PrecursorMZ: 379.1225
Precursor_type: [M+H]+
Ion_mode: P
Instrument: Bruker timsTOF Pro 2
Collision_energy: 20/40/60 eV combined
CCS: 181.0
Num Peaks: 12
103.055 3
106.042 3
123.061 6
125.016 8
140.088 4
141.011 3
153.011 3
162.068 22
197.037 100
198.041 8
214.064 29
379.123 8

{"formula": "C19H20ClFN2O3", "smiles": "O=C(NCCc1ccc(F)cc1)NCCc1cc(Cl)c2c(c1)OCCO2"}
